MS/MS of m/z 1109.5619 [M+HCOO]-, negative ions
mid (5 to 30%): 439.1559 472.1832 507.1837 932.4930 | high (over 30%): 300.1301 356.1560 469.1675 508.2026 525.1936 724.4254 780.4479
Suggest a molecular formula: C50H80N8O17
Instrument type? Orbitrap ID-X
Which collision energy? 20% (normalized)
